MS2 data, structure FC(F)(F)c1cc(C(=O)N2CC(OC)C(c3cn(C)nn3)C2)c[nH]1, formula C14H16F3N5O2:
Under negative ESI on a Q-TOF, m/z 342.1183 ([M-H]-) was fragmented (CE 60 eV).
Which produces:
106.0541 12
114.0157 5
133.0142 100
134.0219 50
161.0095 15
200.0194 7
227.0442 22
229.0594 19
